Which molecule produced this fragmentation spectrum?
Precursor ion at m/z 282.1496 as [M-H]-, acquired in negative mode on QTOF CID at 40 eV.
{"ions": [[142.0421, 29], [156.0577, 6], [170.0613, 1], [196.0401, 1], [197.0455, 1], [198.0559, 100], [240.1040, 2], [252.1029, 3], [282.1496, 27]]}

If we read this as [M-H]-, the neutral should be 282.1496 + 1.0073 = 283.1569 Da.
For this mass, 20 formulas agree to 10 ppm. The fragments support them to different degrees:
C8H19F2N7O2 +0.2 ppm, 75%
C18H21NO2 -1.2 ppm, 99%
C9H23FN5O2P -1.6 ppm, 75%
C13H22ClN5 +1.8 ppm, 97%
Equal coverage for C18H21NO2 and C13H22ClN5 in the MS/MS; the formula we report is C18H21NO2 (-1.2 ppm, RDBE 9).
Peak-by-peak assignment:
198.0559 C12H8NO2-, loss of C6H12
156.0577 C11H8O-, loss of C7H12NO
142.0421 C10H6O-, loss of C8H14NO
Structural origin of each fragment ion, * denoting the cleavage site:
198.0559 *CNC(=O)c1cccc2cc(O)ccc12
156.0577 *C(=O)c1cccc2cc(*)ccc12
142.0421 *c1cccc2cc(O)ccc12
Match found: C18H21NO2 / CC(C)(CNC(=O)c1cccc2cc(O)ccc12)C1CC1
Remember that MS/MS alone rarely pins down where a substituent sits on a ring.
